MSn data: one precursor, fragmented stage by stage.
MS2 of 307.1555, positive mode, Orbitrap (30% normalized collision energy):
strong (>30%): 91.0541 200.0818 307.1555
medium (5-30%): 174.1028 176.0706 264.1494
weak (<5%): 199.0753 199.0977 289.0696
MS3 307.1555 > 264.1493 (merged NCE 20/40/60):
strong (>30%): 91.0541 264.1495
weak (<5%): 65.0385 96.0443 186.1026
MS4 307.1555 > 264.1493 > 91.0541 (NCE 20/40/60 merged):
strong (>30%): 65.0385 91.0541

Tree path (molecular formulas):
C18H19N4O+ -(CHNO)-> C17H18N3+ -(C10H11N3)-> C7H7+
Adduct: [M+H]+
Elemental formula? C18H18N4O
SMILES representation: CCc1c(C(=O)NCc2ccccc2)cnn1-c1ccccn1
